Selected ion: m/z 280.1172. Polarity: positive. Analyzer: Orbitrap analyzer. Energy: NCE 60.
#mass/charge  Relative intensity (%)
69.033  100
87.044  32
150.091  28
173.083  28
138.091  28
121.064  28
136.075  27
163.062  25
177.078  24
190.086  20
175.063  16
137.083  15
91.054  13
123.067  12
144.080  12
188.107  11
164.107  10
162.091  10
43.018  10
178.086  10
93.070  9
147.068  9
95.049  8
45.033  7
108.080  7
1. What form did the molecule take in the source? [M+H]+
2. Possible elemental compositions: C15H18FNOS (+2.2 ppm), C14H17NO5 (-2.7 ppm), C10H13F4N5 (-2.8 ppm); 7 CHNOPSFCl formulas within 5 ppm
3. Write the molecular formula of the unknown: C14H17NO5
4. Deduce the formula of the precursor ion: C14H18NO5+
5. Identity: rac-(2R,5S)-5-[(3-hydroxy-2,4-dimethylphenyl)carbamoyl]oxolane-2-carboxylic acid
6. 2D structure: OC(=O)C1CCC(C(=O)Nc2ccc(C)c(O)c2C)O1
